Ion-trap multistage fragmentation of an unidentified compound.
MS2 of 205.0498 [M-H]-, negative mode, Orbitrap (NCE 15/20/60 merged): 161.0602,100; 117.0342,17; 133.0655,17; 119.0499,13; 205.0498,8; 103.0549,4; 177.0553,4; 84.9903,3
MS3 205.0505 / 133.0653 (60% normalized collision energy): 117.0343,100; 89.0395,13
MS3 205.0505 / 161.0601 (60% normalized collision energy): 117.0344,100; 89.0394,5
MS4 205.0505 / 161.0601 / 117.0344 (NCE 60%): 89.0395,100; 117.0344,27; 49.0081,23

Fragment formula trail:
C11H9O4-, minus C2O3 gives C9H9O-
C11H9O4-, minus CO2 gives C10H9O2-, minus C2H4O gives C8H5O-
Formula: C11H10O4
Smiles: COc1cccc2c(C)c(C(=O)O)oc12
Name: 7-methoxy-3-methyl-1-benzofuran-2-carboxylic acid
